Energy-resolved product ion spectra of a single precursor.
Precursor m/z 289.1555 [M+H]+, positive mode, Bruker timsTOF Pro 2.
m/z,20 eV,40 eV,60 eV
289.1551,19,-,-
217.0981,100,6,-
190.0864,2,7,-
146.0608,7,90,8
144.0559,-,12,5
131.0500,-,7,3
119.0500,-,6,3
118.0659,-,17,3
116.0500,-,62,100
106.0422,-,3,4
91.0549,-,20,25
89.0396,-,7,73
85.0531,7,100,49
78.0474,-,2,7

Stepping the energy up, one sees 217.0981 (C12H13N2O2+) lose its lead to 116.0500 (C8H6N+).
Assigned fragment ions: 217.0981 C12H13N2O2+, 146.0608 C9H8NO+, 118.0659 C8H8N+, 116.0500 C8H6N+, 91.0549 C7H7+, 89.0396 C7H5+, 85.0531 C4H7NO+. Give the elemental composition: C16H20N2O3. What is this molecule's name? 2-{4-[2-(3,3-dimethylmorpholin-4-yl)-2-oxoethoxy]phenyl}acetonitrile. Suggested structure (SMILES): CC1(C)COCCN1C(=O)COc1ccc(CC#N)cc1.
